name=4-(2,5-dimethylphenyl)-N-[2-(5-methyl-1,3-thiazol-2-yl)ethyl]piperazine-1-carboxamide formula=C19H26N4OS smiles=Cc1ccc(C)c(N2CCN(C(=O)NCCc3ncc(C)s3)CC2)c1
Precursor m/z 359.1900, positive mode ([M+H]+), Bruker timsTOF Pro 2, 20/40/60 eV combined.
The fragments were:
s over 30%: 126.0381 [C6H8NS+] 169.0437 [C7H9N2OS+] 191.1550 [C12H19N2+]. m 5 to 30%: 148.1131 [C10H14N+] 359.1906 [C19H27N4OS+]. w up to 5%: 73.0113 113.0302 [C5H7NS+] 132.0818 [C9H10N+] 133.0896 [C9H11N+] 217.1347 [C13H17N2O+].
Ion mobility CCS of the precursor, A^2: 197.4
